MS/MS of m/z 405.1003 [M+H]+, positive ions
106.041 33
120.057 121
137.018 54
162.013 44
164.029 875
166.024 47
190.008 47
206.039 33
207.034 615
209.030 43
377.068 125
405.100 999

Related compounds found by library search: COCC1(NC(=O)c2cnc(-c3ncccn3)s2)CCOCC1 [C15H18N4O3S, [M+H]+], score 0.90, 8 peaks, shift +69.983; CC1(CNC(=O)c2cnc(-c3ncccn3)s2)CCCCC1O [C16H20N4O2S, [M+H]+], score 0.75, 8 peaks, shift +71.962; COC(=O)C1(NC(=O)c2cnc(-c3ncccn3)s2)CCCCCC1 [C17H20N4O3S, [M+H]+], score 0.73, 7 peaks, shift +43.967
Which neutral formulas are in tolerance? C24H12F4N2 (-1.6 ppm), C19H15F3N4OS (+2.9 ppm), C29H12N2O (-4.8 ppm); 224 CHNOPSFCl formulas within 10 ppm
What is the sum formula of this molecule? C19H15F3N4OS
Interpreted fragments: 377.068 C17H12F3N4OS+, 207.034 C8H7N4OS+, 190.008 C8H4N3OS+
Give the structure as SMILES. O=C(NC1(c2cccc(C(F)(F)F)c2)CCC1)c1cnc(-c2ncccn2)s1
Instrument: Bruker timsTOF Pro 2
Which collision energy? 20/40/60 eV combined
CCS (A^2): 196.4
